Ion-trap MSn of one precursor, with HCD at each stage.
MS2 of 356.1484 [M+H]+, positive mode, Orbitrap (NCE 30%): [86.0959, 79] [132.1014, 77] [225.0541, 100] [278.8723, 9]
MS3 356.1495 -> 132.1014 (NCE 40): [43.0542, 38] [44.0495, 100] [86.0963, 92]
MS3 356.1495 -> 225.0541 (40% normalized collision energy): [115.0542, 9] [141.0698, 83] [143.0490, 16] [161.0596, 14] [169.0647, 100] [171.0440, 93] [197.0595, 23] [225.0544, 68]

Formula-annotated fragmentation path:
C20H22NO5+ -(C14H8O3)-> C6H14NO2+
C20H22NO5+ -(C6H13NO2)-> C14H9O3+
Formula	C20H21NO5
Class	Organic acids and derivatives > Carboxylic acids and derivatives > Amino acids, peptides, and analogues
Smiles	CC(C)CC(NCc1c(O)ccc2c1oc(=O)c1ccccc12)C(=O)O
Name	N-[(3-HYDROXY-6-OXO-6H-BENZO[C]CHROMEN-4-YL)METHYL]-L-LEUCINE
